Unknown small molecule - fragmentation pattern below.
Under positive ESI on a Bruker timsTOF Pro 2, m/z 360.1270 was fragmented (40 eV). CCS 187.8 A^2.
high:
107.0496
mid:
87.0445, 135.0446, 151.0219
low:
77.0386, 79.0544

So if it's [M+H]+, the molecule itself is 360.1270 - 1.0073 = 359.1197 Da.
Accurate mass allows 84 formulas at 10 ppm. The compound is C19H21NO4S (+1.7 ppm, 10 rings plus double bonds).
Which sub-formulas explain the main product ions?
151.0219 C8H7OS+, loss of C11H15NO3
135.0446 C8H7O2+, loss of C11H15NO2S
107.0496 C7H7O+, loss of C12H15NO3S; hydroxybenzyl
87.0445 C4H7O2+, loss of C15H15NO2S
77.0386 C6H5+, loss of C13H17NO4S; phenyl
Structural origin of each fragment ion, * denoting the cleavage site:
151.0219 *C(=O)c1cc2c(s1)CCC2
87.0445 *CCCC(=O)O
77.0386 *c1ccc(*)cc1
Formula C19H21NO4S - structure c1c(C(=O)NCc2ccc(OCCCC(=O)O)cc2)sc2c1CCC2.
